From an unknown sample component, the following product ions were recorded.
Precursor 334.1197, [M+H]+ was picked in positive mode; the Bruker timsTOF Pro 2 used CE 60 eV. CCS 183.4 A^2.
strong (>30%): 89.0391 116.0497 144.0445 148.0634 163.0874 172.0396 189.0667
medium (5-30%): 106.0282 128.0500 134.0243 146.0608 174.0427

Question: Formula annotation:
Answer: C19H15N3O3
Question: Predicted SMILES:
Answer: CCc1nc2cc(NC(=O)c3c[nH]c4ccccc4c3=O)ccc2o1
